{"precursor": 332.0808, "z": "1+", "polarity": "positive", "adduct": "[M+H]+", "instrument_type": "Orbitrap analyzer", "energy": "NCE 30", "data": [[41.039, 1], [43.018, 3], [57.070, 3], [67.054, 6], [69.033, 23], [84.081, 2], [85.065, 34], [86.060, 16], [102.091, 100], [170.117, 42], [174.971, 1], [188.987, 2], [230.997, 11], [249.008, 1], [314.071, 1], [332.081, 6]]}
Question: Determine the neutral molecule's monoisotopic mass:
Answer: 331.0742
Question: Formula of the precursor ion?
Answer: C15H20Cl2NO3+
Question: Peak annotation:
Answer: 170.117 C9H16NO2+, 102.091 C5H12NO+, 85.065 C5H9O+
Question: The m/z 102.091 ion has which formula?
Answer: C5H12NO+
Question: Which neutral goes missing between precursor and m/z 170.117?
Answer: C6H4Cl2O
Question: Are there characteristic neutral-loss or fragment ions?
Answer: 57.070 = butyl cation
Question: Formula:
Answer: C15H19Cl2NO3
Question: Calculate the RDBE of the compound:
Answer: 6
Question: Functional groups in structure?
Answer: amide; benzene ring; aryl chloride
Question: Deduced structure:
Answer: O=C(CCCOc1ccc(Cl)cc1Cl)NCC1CCCO1
